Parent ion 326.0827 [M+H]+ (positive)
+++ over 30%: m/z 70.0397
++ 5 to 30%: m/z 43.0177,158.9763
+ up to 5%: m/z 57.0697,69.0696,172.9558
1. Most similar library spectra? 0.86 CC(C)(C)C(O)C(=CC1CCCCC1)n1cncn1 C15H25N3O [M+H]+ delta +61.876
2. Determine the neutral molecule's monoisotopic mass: 325.0749
3. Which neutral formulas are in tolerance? C15H17Cl2N3O (+1.7 ppm), C16H14F3NOS (+1.9 ppm), C8H10F3N7O4 (+2.4 ppm), C12H16N5O2PS (-2.5 ppm); 35 CHNOPSFCl formulas within 5 ppm
4. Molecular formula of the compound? C15H17Cl2N3O
5. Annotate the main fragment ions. 70.0397 C2H4N3+
6. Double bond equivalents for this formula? 8
7. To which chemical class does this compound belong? Phenylpropanoids and polyketides > Cinnamyl alcohols
8. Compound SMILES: c1(C=C(C(O)C(C)(C)C)n2cncn2)ccc(Cl)cc1Cl
9. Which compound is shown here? Diniconazole
10. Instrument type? Orbitrap ID-X
11. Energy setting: NCE 60%
